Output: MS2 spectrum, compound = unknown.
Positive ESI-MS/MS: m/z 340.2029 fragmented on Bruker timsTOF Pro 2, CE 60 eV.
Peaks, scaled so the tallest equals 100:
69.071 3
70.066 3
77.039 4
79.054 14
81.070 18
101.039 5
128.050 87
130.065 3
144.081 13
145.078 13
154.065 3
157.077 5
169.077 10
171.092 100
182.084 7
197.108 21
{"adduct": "[M+H]+", "precursor_ion": "C20H26N3O2+", "formula": "C20H25N3O2", "smiles": "CC1CC(C(=O)N2CCN(c3ccc4ccccc4n3)CC2)CCO1"}
